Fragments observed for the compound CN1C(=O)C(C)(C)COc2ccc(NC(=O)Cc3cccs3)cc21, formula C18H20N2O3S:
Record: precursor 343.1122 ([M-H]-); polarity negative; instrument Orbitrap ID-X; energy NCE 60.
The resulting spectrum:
intense [> 30 %]: 161.035
moderate [5–30 %]: 96.003 [C5H4S-] 97.011 [C5H5S-]
faint [≤ 5 %]: 112.031
